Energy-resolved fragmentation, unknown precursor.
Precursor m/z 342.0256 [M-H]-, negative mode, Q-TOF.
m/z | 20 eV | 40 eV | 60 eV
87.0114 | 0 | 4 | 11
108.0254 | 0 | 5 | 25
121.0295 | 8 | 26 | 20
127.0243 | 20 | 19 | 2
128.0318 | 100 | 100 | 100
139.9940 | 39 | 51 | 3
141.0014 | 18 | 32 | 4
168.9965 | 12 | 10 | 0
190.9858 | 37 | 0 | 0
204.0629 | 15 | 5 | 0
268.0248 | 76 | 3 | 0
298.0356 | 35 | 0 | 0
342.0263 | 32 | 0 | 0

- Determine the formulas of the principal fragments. 298.0356 C13H10F2NO3S-, 268.0248 C12H8F2NO2S-, 190.9858 C6H3F2NO2S-, 168.9965 C7H5O3S-, 141.0014 C6H5O2S-, 139.9940 C6H4O2S-, 128.0318 C6H4F2N-, 121.0295 C7H5O2-
- So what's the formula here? C14H11F2NO5S
- Please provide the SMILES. COc1ccc(S(=O)(=O)Nc2cc(F)ccc2F)cc1C(=O)O
